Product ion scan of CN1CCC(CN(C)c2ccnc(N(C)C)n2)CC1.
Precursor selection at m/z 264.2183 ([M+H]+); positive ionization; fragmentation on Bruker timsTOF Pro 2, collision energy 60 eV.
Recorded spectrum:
82.0655;292
83.0733;174
84.0808;94
108.0560;44
112.1125;999
122.0719;140
151.0979;56
